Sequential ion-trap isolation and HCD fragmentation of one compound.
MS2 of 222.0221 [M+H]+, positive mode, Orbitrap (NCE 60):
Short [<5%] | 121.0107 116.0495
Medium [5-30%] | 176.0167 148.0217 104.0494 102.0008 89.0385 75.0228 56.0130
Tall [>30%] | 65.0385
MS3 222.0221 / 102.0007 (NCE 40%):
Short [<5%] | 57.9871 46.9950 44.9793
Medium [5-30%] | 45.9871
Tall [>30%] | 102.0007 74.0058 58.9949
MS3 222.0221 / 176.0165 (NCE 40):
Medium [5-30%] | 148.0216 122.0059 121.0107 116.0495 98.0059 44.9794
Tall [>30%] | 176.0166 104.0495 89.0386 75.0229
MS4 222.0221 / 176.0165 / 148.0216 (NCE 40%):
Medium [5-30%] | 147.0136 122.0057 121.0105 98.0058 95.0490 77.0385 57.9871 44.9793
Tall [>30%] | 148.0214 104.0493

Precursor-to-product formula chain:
C10H8NO3S+, minus C7H4O2 gives C3H4NOS+
C10H8NO3S+, minus CH2O2 gives C9H6NOS+, minus CO gives C8H6NS+
1. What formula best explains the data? C10H7NO3S
2. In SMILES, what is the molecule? c1ccc(C(=O)O)cc1Oc1nccs1
